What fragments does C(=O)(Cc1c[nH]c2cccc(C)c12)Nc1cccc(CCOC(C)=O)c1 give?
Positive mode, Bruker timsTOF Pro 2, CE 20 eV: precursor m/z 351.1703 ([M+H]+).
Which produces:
strong (>30%): 309.160 291.150 144.082
medium (5-30%): 351.171 263.154 120.082
weak (<5%): 214.087 186.092
CCS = 182.5
